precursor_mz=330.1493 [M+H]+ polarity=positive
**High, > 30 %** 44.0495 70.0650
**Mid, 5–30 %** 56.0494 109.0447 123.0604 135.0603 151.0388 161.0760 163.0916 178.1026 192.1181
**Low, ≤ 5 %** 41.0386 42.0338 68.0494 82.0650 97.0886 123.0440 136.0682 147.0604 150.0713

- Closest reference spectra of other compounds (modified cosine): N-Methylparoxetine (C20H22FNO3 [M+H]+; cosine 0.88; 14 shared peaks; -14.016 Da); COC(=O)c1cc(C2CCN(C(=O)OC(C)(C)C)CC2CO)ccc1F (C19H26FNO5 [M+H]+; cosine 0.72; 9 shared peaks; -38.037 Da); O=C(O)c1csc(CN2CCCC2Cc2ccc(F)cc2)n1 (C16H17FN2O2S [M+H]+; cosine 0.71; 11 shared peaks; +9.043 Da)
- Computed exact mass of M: 329.1427
- What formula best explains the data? C19H20FNO3
- MS2 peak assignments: 192.1181 C12H15FN+; 70.0650 C4H8N+; 44.0495 C2H6N+
- Which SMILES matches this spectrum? Fc1ccc(C2CCNCC2COc2ccc3c(c2)OCO3)cc1
- Compound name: paroxetine
- MS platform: Orbitrap ID-X
- Energy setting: NCE 45
